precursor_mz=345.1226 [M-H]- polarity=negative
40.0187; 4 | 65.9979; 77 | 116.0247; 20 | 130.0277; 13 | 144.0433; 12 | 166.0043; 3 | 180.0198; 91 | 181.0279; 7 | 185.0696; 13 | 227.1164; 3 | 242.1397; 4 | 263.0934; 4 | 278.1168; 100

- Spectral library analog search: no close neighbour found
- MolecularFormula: C16H19ClN6O
- Precursor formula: C16H18ClN6O-
- Assign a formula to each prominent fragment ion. 278.1168 C13H17ClN5-; 185.0696 C9H7N5-; 130.0277 C6H2N4-; 116.0247 C6H2N3-; 65.9979 C3NO-
- Inferred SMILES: CC1CCN(C(=O)CC#N)CC1N(C)c1nc(Cl)nc2[nH]ccc12
- Which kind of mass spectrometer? Orbitrap ID-X
- Collision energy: NCE 60
